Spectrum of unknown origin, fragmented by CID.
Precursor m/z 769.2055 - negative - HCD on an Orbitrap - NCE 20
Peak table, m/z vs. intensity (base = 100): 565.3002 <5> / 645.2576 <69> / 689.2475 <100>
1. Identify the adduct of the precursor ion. [M-H]-
2. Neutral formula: C31H46O18S2
3. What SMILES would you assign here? C=C1C2CCC3C4(C)CC(OC5OC(CO)C(OS(=O)(=O)O)C(OS(=O)(=O)O)C5OC(=O)CC(C)C)CC(C(=O)O)(C(=O)O)C4CCC3(C2)C1O
4. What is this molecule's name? Carboxyatractyloside
